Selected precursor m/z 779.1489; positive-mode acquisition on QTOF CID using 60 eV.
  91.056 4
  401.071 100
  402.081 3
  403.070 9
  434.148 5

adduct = [2M+Na]+
formula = C18H19ClN2O3S
fragments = 91.056 C7H7+
diagnostic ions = 91.056 = benzyl/tropylium
smiles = CC(NC(=O)c1cccc(N2CCCS2(=O)=O)c1)c1ccc(Cl)cc1
